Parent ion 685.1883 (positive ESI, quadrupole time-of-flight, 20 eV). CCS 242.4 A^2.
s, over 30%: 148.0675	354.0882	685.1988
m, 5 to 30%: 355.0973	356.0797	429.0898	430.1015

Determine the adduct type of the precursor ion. [2M+Na]+. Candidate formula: C16H17N3O3S. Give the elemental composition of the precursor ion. C32H34N6NaO6S2+. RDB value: 10.
